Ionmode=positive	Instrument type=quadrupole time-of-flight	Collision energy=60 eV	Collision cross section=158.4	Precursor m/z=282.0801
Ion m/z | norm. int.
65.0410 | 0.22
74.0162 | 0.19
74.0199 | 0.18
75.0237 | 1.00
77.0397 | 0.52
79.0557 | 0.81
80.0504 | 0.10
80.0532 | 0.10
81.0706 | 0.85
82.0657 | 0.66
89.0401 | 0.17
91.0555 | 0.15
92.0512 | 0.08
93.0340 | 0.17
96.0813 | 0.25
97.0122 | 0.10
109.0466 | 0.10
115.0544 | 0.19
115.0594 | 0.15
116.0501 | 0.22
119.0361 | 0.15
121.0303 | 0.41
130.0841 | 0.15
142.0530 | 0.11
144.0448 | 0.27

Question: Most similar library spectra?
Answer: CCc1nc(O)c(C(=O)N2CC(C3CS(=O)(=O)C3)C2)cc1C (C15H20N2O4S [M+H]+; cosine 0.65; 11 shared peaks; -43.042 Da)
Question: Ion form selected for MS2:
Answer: [M+H]+
Question: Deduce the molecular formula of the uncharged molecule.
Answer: C13H15NO4S
Question: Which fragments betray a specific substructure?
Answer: 77.0397 = phenyl
Question: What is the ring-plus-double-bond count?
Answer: 7
Question: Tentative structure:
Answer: C=CCN(CC=C)S(=O)(=O)c1ccc(C(=O)O)cc1
